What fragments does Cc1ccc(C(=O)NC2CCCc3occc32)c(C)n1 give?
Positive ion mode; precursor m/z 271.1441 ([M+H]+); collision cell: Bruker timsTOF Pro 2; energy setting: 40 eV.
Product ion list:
# Strong [above 30% of base peak]
106.065 / 134.060 / 151.087
# Medium [5-30%]
77.039 / 79.055 / 121.065
# Weak [below 5%]
103.054 / 108.081
Ion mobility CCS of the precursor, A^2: 170.9
